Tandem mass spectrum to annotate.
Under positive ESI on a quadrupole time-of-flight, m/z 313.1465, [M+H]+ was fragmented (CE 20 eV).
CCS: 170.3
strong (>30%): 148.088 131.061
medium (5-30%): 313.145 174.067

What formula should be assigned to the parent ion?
C17H18FN4O+
Assignment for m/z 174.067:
C9H8N3O+
Which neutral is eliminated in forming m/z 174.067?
C8H10FN
Neutral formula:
C17H17FN4O
Resolved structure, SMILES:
N(Cc1cn2ccccc2n1)C(=O)NCCc1ccccc1F
